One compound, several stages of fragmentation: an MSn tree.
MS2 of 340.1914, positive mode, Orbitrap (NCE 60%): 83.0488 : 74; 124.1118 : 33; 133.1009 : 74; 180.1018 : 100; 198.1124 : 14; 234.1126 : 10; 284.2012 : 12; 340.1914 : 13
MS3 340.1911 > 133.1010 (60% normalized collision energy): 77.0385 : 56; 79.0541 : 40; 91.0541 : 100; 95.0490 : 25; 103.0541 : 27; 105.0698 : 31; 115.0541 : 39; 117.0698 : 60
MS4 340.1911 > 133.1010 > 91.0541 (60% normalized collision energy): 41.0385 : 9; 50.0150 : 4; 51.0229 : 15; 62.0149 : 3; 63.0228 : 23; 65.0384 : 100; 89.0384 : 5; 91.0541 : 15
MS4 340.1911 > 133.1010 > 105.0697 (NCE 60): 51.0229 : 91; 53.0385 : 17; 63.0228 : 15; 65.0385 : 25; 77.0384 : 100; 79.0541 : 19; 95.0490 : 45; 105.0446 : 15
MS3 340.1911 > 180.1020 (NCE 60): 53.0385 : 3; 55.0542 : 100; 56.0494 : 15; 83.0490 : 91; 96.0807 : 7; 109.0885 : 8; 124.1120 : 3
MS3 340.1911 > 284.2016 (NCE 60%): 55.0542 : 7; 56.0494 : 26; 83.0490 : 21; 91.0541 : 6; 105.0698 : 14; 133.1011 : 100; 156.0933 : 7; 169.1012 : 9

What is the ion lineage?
C21H26NO3+ -(C11H12O)-> C10H14NO2+
C21H26NO3+ -(C2O2)-> C19H26NO+
Question: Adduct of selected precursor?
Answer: [M+H]+
Question: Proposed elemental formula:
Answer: C21H25NO3
Question: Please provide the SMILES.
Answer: Cc1cc(C)c(-c2c(O)c3c(n(C)c2=O)CC(C)(C)CC3=O)c(C)c1
